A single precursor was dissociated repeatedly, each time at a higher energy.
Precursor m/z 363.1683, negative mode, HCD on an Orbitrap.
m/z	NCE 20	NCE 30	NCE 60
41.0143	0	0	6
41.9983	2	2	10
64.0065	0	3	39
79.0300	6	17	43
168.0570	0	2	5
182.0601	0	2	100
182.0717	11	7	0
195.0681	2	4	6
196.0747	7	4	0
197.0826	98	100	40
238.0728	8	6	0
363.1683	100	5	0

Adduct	[M-H]-
Formula	C18H20N8O
Smiles	Cc1c(C(=O)Nc2[nH]nc3c2c(-c2ccccc2)nn3C)nnn1C(C)C
